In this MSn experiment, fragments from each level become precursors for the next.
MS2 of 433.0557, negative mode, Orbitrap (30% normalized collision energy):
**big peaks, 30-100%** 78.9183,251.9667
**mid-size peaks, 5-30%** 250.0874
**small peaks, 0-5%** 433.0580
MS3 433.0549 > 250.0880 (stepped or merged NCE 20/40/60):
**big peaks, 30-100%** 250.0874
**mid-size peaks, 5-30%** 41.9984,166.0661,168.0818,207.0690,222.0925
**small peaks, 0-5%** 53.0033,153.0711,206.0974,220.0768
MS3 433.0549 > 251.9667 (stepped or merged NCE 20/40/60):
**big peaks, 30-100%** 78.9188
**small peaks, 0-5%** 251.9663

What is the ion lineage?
C23H18BrN2O2- -(C7H6BrN)-> C16H12NO2-
C23H18BrN2O2- -(C13H11N)-> C10H7BrNO2-
Note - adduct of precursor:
[M-H]-
What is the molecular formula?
C23H19BrN2O2
Top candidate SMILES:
O=C(Nc1ccccc1Br)C1CC(=O)N(c2ccc3c4c(cccc24)CC3)C1
